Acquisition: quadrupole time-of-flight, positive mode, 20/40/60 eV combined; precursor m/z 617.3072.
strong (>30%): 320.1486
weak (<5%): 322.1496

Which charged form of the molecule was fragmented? [2M+Na]+
What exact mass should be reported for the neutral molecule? 297.1590
Which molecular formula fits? C16H19N5O
What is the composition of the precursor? C32H38N10NaO2+
Q: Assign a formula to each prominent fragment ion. 320.1486 C16H19N5NaO+
